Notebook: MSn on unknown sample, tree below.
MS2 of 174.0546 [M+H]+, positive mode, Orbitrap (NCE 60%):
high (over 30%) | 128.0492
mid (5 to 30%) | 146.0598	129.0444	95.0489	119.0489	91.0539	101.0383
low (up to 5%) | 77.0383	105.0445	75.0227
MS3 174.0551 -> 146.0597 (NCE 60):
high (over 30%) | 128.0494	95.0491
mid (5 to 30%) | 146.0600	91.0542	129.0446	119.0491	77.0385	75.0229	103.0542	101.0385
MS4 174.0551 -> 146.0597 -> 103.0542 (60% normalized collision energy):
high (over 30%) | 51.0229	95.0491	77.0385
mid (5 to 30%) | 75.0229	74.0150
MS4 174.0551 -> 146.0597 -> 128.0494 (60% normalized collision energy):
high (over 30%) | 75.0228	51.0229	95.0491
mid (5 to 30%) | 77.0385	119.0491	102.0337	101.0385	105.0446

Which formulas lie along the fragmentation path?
C10H8NO2+ -(CO)-> C9H8NO+ -(CHNO)-> C8H7+
C10H8NO2+ -(CO)-> C9H8NO+ -(H2O)-> C9H6N+
1. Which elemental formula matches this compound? C10H7NO2
2. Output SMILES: O=C(O)c1nccc2ccccc12
3. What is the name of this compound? Isoquinoline-1-carboxylic acid
